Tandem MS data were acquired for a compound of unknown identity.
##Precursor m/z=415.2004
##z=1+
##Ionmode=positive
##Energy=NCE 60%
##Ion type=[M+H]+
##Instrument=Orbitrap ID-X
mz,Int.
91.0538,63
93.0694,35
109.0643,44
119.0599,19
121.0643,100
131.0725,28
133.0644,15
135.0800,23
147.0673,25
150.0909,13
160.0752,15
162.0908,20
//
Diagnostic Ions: 91.0538 = benzyl/tropylium
Formula: C26H26N2O3
Name: N-[2-(1H-indol-3-yl)-2-(4-methoxyphenyl)ethyl]-2-(3-methylphenoxy)acetamide
Smiles: COc1ccc(C(CNC(=O)COc2cccc(C)c2)c2c[nH]c3ccccc23)cc1
